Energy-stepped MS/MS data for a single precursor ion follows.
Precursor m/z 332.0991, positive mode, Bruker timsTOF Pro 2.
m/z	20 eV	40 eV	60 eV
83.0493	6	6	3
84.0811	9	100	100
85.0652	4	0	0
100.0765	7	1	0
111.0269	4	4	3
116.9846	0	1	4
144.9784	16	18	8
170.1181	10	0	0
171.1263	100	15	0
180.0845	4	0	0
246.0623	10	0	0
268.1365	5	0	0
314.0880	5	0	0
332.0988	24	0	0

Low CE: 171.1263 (C9H17NO2+) most intense. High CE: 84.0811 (C5H10N+) most intense.
Which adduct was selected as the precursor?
[M+H]+
Give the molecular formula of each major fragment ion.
246.0623 C10H16NO2S2+, 171.1263 C9H17NO2+, 144.9784 C5H5OS2+, 84.0811 C5H10N+
Neutral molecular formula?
C14H21NO4S2
What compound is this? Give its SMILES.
Cc1csc(S(=O)(=O)N2CC(C)(C)OC3(CCOC3)C2)c1
